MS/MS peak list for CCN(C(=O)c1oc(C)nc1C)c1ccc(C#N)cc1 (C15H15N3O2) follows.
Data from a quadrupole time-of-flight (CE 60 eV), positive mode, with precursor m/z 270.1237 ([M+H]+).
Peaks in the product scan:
90.0352:251[C6H4N+] 102.0347:999[C7H4N+] 117.0451:246[C7H5N2+] 128.0496:274[C9H6N+] 129.0453:350[C8H5N2+] 130.0411:203 145.0399:383[C8H5N2O+] 155.0604:233[C10H7N2+]
Collision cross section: 167.2
